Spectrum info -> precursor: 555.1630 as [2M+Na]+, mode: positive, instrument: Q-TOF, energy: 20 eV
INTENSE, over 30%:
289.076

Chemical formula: C13H12F2N2O2.
